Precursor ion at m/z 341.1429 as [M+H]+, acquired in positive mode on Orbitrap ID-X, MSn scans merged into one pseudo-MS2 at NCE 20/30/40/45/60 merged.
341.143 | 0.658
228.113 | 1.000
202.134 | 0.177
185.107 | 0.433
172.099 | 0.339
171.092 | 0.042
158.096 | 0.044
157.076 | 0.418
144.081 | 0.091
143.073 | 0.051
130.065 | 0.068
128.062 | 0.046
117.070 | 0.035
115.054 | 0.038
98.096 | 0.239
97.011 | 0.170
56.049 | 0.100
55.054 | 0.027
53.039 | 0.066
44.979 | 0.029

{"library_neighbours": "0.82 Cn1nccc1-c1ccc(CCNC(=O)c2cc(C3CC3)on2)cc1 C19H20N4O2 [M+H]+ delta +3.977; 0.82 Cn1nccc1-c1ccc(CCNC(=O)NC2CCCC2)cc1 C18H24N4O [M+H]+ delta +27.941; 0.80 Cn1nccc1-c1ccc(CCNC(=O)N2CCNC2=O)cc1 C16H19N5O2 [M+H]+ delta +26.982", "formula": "C18H20N4OS", "groups": "urea, benzene ring, thiophene, pyrazole", "smiles": "Cn1nccc1-c1ccc(CCNC(=O)NCc2cccs2)cc1", "name": "1-{2-[4-(1-methyl-1H-pyrazol-5-yl)phenyl]ethyl}-3-[(thiophen-2-yl)methyl]urea"}
